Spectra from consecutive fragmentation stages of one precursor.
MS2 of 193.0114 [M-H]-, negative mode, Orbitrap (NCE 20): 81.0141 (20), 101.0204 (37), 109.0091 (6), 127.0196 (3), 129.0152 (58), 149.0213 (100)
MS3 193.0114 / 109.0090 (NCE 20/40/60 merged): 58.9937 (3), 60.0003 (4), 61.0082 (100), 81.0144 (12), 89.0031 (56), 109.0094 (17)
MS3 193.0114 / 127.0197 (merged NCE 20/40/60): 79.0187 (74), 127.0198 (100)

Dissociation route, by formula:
C7H4F3O3-, minus CH2F2O2 gives C6H2FO-
C7H4F3O3-, minus CF2O gives C6H4FO2-
1. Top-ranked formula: C7H5F3O3
2. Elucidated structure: O=C(O)Cc1cc(C(F)(F)F)co1
